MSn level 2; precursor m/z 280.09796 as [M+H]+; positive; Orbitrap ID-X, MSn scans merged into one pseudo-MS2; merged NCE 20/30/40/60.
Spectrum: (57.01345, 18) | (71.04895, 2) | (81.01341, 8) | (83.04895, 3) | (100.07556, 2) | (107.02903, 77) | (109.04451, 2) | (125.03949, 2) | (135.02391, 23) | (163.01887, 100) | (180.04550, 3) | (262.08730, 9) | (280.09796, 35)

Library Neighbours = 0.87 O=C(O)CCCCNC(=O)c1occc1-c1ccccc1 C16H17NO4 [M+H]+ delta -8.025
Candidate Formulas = C14H14FNO4 (0.0 ppm), C10H13N7OS (+1.6 ppm), C8H15FN5O3P (+3.7 ppm), C15H10FN5 (-4.8 ppm); 17 CHNOPSFCl formulas within 5 ppm
Formula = C14H14FNO4
Neutral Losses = H2O (water) to 262.08730
Diagnostic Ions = 109.04451 = fluorobenzyl
Groups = amide, alcohol, benzene ring, furan, aryl fluoride
Smiles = O=C(NC1(CO)CCOC1)c1cc(F)cc2ccoc12
